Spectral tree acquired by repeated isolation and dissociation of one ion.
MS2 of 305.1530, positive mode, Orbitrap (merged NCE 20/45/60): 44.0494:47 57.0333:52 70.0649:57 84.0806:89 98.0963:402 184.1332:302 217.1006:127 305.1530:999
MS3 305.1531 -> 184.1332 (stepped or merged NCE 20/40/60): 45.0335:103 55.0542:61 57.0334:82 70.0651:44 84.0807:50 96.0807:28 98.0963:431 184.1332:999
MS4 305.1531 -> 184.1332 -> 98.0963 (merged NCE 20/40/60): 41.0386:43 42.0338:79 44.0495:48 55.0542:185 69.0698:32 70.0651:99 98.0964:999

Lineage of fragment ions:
C13H25N2O4S+ -(C3H7NO2S)-> C10H18NO2+ -(C4H6O2)-> C6H12N+
Adduct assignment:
[M+H]+
Provide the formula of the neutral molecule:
C13H24N2O4S
Connectivity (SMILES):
S(=O)(=O)(NC1CCCN(CC2COCCO2)C1)C1CC1
